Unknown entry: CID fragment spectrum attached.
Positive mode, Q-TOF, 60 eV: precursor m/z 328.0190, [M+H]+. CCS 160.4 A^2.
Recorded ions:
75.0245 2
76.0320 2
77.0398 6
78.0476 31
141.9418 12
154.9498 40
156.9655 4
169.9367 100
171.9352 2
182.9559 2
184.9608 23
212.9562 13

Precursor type [M+H]+; M(neutral) = 328.0190 - 1.0073 = 327.0117 Da.
Elemental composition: C13H14BrNO4, +3.4 ppm, RDBE 7.
Major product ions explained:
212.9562 C8H6BrO2+, loss of C5H9NO2
184.9608 C7H6BrO+, loss of C6H9NO3
169.9367 C6H3BrO+, loss of C7H12NO3
154.9498 C6H4Br+, loss of C7H11NO4
141.9418 C5H3Br+, loss of C8H12NO4
78.0476 C6H6+, loss of C7H9BrNO4
77.0398 C6H5+, loss of C7H10BrNO4; phenyl
Here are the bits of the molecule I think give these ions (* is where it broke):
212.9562 *C(=O)c1cc(OC)ccc1Br
184.9608 *c1cc(OC)ccc1Br
169.9367 *Oc1ccc(Br)c(*)c1
154.9498 *c1ccc(Br)c(*)c1
Hit: (2R)-1-(2-bromo-5-methoxybenzoyl)pyrrolidine-2-carboxylic acid, C13H14BrNO4, COc1ccc(Br)c(C(=O)N2CCCC2C(=O)O)c1
